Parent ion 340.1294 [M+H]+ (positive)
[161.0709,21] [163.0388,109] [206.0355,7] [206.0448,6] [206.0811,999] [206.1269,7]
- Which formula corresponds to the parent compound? C18H17N3O4
- Molecular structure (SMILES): COC(=O)c1ccc(C(=O)NCCn2cc(-c3ccco3)cn2)cc1
- Which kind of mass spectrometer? Orbitrap ID-X
- Collision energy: 30% (normalized)
